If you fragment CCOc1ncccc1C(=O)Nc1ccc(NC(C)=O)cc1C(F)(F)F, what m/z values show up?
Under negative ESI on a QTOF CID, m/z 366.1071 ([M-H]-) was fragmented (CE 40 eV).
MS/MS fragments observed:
[94.0304,19]
[120.0065,4]
[133.0203,2]
[161.0149,4]
[163.0309,4]
[177.0475,4]
[182.0291,4]
[197.0531,28]
[200.0331,11]
[201.0283,95]
[205.0412,11]
[217.0592,33]
[243.0389,100]
[322.0459,2]
[338.0767,10]
[366.1117,5]
